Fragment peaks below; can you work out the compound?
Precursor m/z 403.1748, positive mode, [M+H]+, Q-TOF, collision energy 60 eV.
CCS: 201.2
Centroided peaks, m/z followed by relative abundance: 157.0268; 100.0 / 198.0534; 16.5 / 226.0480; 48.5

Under [M+H]+, neutral M equals 403.1748 - 1.0073 = 402.1675 Da.
126 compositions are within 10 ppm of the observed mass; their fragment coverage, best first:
C22H26O7 -0.8 ppm, 100%
C21H21F3N4O +1.9 ppm, 100%
C19H18N10O +2.5 ppm, 100%
C22H26O7 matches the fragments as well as C21H21F3N4O; still, the formula is C21H21F3N4O (+1.9 ppm, RDBE 12).
Peak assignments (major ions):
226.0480 C11H7F3NO+, loss of C10H15N3
198.0534 C10H7F3N+, loss of C11H15N3O
Explained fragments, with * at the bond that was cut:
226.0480 *C(=O)c1cc2cc(C(F)(F)F)ccc2n1C
198.0534 *c1cc2cc(C(F)(F)F)ccc2n1C
Confirmed: Cc1ccnc(N2CCN(C(=O)c3cc4cc(C(F)(F)F)ccc4n3C)CC2)c1 (C21H21F3N4O).
